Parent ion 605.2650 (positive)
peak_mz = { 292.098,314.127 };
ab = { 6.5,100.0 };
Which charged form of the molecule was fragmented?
[2M+Na]+
Formula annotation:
C18H17N3O
Which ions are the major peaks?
314.127 C18H17N3NaO+
Instrument:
Bruker timsTOF Pro 2
Collision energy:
40 eV
CCS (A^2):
227.6
